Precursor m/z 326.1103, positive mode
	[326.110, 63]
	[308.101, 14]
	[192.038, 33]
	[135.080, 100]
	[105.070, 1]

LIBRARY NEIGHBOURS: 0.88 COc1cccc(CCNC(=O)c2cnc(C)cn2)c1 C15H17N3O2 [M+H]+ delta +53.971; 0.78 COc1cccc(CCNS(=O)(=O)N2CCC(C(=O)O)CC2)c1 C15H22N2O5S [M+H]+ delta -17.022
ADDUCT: [M+H]+
NEUTRAL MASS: 325.1038
FORMULA: C15H14F3N3O2
FRAGMENTS: 308.101 C15H13F3N3O+, 192.038 C6H5F3N3O+, 135.080 C9H11O+
NEUTRAL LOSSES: H2O (water) to 308.101
RDBE: 9
GROUPS: amide, methoxy, benzene ring, pyrimidine, trifluoromethyl
SMILES: COc1cccc(CCNC(=O)c2nccc(C(F)(F)F)n2)c1
INSTRUMENT: Orbitrap ID-X
COLLISION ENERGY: 20% (normalized)
